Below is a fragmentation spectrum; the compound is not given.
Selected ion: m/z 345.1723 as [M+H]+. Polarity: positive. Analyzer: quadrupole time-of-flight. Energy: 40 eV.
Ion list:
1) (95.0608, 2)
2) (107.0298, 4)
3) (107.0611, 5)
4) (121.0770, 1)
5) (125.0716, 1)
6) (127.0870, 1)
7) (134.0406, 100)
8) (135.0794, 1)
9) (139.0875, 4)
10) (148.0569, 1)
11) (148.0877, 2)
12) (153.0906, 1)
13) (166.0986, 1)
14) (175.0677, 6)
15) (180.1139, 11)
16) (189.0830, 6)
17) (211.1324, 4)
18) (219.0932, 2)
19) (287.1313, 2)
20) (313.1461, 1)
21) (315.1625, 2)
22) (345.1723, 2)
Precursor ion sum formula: C18H22FN4O2+. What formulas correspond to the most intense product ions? 189.0830 C11H10FN2+; 175.0677 C10H8FN2+; 134.0406 C8H5FN+; 107.0298 C7H4F+. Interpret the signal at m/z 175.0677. C10H8FN2+. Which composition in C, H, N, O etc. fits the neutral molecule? C18H21FN4O2. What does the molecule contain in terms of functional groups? methoxy, secondary amine, nitrile, benzene ring, pyrazole, aryl fluoride. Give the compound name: 2-fluoro-5-({[(2R,3S)-2-[1-(2-methoxyethyl)-1H-pyrazol-4-yl]oxolan-3-yl]amino}methyl)benzonitrile. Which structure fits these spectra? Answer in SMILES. COCCn1cc(C2OCCC2NCc2ccc(F)c(C#N)c2)cn1.
